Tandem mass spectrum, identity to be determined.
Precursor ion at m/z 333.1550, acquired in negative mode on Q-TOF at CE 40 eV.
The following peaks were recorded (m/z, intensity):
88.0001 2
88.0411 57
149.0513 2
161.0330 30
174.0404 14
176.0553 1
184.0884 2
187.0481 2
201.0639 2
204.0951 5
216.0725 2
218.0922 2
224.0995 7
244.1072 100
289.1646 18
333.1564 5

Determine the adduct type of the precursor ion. [M-H]-. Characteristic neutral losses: CO2 (carbon dioxide) to 289.1646. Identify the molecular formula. C14H21F3N4O2. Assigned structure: CN(C)C(=O)OCCN1CCC(c2nc(C(F)(F)F)c[nH]2)CC1. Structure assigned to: 2-{4-[4-(trifluoromethyl)-1H-imidazol-2-yl]piperidin-1-yl}ethyl N,N-dimethylcarbamate.
